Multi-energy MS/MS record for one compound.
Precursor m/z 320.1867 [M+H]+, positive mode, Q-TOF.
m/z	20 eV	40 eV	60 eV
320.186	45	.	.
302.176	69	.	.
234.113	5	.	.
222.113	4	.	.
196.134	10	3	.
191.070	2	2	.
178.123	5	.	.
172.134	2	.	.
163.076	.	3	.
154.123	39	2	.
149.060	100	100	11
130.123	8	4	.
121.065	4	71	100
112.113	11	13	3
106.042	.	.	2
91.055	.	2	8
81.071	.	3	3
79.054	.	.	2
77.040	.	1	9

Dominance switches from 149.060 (C9H9O2+) to 121.065 (C8H9O+) across the collision energy range.
FRAGMENTS: 302.176 C18H24NO3+; 154.123 C9H16NO+; 149.060 C9H9O2+; 121.065 C8H9O+; 112.113 C7H14N+
FORMULA: C18H25NO4
SMILES: COc1ccc2c(c1)OCC2CC(=O)N(C)CC1CCCC1O
